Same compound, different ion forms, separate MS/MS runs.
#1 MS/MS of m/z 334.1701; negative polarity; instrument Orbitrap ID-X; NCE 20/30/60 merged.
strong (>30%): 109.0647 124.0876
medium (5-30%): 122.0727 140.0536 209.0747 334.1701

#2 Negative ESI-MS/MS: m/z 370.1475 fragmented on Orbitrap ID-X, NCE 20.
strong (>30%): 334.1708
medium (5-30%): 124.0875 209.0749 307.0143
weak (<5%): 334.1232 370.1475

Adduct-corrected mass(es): 335.1774 from 334.1701 as [M-H]-, 335.1781 from 370.1475 as [M+Cl]-.
1. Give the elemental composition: C16H25N5OS
2. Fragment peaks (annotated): from the [M+Cl]- precursor, 334.1708 C16H24N5OS-, 209.0749 C10H13N2OS-, 124.0875 C6H10N3-
3. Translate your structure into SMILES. CCc1cc(NC(=O)NC(C)c2nc(C(C)(C)C)cs2)n(C)n1
